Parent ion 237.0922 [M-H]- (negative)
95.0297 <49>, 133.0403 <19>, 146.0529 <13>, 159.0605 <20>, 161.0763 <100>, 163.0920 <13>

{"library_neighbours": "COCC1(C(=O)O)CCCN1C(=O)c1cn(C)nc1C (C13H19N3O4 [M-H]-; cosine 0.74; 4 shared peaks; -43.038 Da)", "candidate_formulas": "C8H16ClFN4O (-0.8 ppm), C6H12F2N6O2 (+2.1 ppm), C10H20Cl2N2 (-3.7 ppm), C11H15ClN4 (+4.0 ppm), C13H15FO3 (-4.4 ppm); 10 CHNOPSFCl formulas within 5 ppm", "formula": "C13H15FO3", "precursor_ion": "C13H14FO3-", "smiles": "O=C(O)C1(Cc2ccc(F)cc2)CCOCC1", "instrument": "Orbitrap ID-X", "collision_energy": "60% (normalized)"}
